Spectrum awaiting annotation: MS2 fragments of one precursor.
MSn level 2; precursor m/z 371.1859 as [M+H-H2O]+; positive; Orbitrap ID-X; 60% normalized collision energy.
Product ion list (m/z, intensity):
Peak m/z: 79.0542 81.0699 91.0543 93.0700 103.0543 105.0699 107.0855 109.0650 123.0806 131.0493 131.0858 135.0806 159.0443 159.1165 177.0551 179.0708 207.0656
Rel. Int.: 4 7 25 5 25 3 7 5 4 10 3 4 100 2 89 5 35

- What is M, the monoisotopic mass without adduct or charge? 388.1886
- Diagnostic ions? 91.0543 = benzyl/tropylium
- Which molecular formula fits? C22H28O6
- Write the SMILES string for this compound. COc1c(C)c2c(c(O)c1CC=C(C)CCC=C(C)CCC(=O)O)C(=O)OC2
- Exam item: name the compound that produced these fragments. Mycophenolic acid IV
